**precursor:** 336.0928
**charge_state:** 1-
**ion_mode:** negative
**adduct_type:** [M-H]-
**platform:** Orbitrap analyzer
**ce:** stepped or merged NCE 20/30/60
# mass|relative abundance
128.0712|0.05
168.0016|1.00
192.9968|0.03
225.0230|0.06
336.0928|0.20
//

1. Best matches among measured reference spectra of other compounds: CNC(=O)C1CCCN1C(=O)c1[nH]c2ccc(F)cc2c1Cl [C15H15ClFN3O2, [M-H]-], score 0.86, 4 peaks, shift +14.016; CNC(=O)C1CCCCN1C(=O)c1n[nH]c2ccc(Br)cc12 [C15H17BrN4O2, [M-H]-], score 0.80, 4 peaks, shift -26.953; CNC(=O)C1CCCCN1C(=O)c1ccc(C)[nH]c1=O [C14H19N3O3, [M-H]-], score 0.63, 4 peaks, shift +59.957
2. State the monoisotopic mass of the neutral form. 337.0993
3. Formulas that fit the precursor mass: C13H18ClF2N3O3 (-1.2 ppm), C16H17ClFN3O2 (+2.2 ppm), C15H20N3O2PS (-3.9 ppm); 36 CHNOPSFCl formulas within 5 ppm
4. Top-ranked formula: C16H17ClFN3O2
5. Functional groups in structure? amide; benzene ring; indole; piperidine; aryl fluoride; aryl chloride
6. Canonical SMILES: CNC(=O)C1CCCCN1C(=O)c1[nH]c2ccc(F)cc2c1Cl
